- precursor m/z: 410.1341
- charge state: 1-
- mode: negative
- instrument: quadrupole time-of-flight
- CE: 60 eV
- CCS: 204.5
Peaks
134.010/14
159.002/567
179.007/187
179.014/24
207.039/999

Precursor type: [M-H]-. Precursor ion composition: C19H19F3N3O4-. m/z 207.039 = C7H6F3N2O2-. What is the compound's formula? C19H20F3N3O4. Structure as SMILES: CCOC(=O)c1cnn(-c2ccc(C(=O)NCC3CCOC3)cc2)c1C(F)(F)F.
